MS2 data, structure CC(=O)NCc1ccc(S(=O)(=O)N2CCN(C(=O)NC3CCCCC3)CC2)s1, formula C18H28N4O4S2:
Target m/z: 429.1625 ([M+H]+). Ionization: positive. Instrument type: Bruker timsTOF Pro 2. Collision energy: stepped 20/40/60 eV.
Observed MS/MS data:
Abundant, >30%: 97.0108	304.0787 | Less abundant, 5-30%: 83.0605	84.0680	85.0761	112.0218	149.0385	156.0485	181.0798	233.0418	306.0753	429.1621
